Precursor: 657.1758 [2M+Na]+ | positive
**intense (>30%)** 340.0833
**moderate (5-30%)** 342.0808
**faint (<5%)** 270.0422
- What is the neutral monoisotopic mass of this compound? 317.0931
- MolecularFormula: C16H16ClN3O2
- Instrument: Bruker timsTOF Pro 2
- Which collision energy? 60 eV
- CCS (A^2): 268.1
